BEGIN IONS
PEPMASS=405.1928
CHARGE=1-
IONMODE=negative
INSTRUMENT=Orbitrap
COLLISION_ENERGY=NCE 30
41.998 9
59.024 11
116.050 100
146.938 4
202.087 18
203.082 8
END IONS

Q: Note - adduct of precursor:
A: [M-H]-
Q: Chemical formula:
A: C23H26N4O3
Q: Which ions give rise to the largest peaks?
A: 203.082 C11H11N2O2-; 202.087 C12H12NO2-; 116.050 C8H6N-; 59.024 CH3N2O-; 41.998 CNO-
Q: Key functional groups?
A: lactam; urea; benzene ring; indole
Q: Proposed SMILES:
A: C1C(NC(=O)NCCn2ccc3ccccc32)CC(=O)N1c1ccc(OCC)cc1
